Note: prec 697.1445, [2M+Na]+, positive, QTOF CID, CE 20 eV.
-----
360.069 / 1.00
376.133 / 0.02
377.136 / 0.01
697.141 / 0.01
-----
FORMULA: C16H16FNO4S
